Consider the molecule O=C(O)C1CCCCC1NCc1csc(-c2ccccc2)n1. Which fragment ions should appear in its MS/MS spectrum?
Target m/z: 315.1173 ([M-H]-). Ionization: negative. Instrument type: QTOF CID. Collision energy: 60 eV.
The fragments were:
69.9880 252
86.0059 999
135.0271 639
136.0244 95
160.0228 663
169.0887 110
